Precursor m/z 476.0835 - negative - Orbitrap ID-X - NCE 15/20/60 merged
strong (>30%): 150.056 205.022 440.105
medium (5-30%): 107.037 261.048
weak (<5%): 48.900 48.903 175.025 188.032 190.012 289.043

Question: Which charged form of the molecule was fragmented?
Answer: [M+Cl]-
Question: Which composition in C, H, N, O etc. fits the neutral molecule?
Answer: C19H18F3N3O6
Question: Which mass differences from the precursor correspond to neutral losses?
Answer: ClH (hydrogen chloride) to 440.105
Question: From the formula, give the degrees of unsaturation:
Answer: 11
Question: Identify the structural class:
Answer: Benzene and substituted derivatives / Anilides
Question: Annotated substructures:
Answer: amide, alcohol, nitro, benzene ring, trifluoromethyl
Question: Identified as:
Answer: Andarine
Question: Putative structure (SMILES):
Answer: CC(=O)Nc1ccc(OCC(C)(O)C(=O)Nc2ccc([N+](=O)[O-])c(C(F)(F)F)c2)cc1
